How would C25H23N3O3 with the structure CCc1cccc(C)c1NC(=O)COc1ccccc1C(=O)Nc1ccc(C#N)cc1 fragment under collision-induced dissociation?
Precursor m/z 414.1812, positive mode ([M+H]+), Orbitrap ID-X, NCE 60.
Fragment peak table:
# m/z	abundance %	label
120.0806	51	C8H10N+
121.0282	48	C7H5O2+
131.0728	12	C9H9N+
133.0885	58	C9H11N+
134.0963	16	C9H12N+
135.0439	34	C8H7O2+
146.0964	24	C10H12N+
147.0678	13	C9H9NO+
148.0757	46	C9H10NO+
148.1119	100	C10H14N+
158.0964	9	C11H12N+
160.0757	6	C10H10NO+
